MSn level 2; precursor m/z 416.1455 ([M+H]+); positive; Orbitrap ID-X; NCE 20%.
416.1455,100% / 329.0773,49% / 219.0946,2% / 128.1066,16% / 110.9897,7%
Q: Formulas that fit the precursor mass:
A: C21H25N3O2S2 (-1.4 ppm), C16H25F4N3OS2 (+1.7 ppm), C17H22FN3O8 (-2.1 ppm), C14H22FN9OS2 (+2.3 ppm); 80 CHNOPSFCl formulas within 5 ppm
Q: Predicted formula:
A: C21H25N3O2S2
Q: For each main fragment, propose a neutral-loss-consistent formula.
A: 329.0773 C17H17N2OS2+, 128.1066 C7H14NO+, 110.9897 C5H3OS+
Q: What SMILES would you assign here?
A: N(CCCN1CCOCC1)(C(=O)c1cccs1)c1nc2ccc(CC)cc2s1
